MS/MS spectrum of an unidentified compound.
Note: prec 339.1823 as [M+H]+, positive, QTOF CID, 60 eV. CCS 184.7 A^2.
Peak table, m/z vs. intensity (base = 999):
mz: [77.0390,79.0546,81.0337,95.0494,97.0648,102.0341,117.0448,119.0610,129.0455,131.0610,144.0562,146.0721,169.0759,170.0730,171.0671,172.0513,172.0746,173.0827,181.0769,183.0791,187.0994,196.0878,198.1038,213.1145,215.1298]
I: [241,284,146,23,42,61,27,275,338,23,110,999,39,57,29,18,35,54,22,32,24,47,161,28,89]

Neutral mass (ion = [M+H]+): 339.1823 - 1.0073 = 338.1750 Da.
Accurate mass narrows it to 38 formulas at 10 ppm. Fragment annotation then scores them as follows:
C12H22N10S +0.2 ppm, 91%
C19H22N4O2 +2.2 ppm, 100%
C12H19FN10O +6.8 ppm, 98%
Coverage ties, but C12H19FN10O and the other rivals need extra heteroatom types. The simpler C19H22N4O2 is right (+2.2 ppm; RDBE 11).
Annotated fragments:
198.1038 C12H12N3+, loss of C7H11NO2
146.0721 C8H8N3+, loss of C11H15NO2
129.0455 C8H5N2+, loss of C11H18N2O2
79.0546 C6H7+, loss of C13H16N4O2
77.0390 C6H5+, loss of C13H18N4O2; phenyl
Matched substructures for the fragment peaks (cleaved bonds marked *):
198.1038 *c1nc2ccccc2nc1N1CCCC1
146.0721 *Nc1nc2ccccc2nc1*
129.0455 *c1nc2ccccc2nc1*
Formula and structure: C19H22N4O2; O=C(Nc1nc2ccccc2nc1N1CCCC1)C1CC2CCC1O2
